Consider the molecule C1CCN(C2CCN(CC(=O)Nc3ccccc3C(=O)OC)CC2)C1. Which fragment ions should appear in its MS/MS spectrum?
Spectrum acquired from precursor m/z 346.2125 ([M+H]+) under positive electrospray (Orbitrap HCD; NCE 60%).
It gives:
55.0540 102 C4H7+
56.0492 107 C3H6N+
70.0648 170 C4H8N+
84.0804 447 C5H10N+
96.0804 715 C6H10N+
110.0961 121 C7H12N+
132.0441 999 C8H6NO+
164.0705 309 C9H10NO2+
